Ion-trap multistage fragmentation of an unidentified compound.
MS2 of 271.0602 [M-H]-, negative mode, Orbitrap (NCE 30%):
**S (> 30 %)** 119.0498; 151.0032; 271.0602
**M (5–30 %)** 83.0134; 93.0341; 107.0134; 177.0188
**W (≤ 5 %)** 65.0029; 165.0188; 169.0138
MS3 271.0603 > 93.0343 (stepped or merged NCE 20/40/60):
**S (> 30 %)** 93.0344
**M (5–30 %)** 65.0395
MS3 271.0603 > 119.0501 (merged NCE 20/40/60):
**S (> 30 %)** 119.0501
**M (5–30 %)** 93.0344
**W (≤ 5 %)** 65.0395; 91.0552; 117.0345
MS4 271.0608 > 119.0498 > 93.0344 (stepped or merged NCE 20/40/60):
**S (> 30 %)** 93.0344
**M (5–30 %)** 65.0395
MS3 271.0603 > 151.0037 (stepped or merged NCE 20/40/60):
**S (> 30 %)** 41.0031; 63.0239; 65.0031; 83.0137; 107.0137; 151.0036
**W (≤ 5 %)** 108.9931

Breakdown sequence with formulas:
C15H11O5- -(C9H6O4)-> C6H5O-
C15H11O5- -(C7H4O4)-> C8H7O- -(C2H2)-> C6H5O-
C15H11O5- -(C8H8O)-> C7H3O4-
Which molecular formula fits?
C15H12O5
Connectivity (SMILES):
O=C1CC(c2ccc(O)cc2)Oc2cc(O)cc(O)c21
What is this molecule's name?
naringenin
